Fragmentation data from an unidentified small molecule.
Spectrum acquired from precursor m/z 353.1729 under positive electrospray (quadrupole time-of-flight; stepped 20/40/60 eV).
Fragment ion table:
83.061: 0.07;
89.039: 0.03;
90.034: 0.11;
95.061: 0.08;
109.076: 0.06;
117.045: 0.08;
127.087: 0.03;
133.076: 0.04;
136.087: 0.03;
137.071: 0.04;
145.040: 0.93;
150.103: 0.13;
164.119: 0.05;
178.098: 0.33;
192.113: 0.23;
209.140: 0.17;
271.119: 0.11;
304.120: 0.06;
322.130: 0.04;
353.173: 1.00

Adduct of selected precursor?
[M+H]+
Based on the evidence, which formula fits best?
C18H20N6O2
Compound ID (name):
N-[(2R,3R)-1-methyl-2-(1-methyl-1H-imidazol-5-yl)-6-oxopiperidin-3-yl]-1H-indazole-3-carboxamide
Putative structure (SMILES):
C(=O)(NC1CCC(=O)N(C)C1c1cncn1C)c1n[nH]c2ccccc12
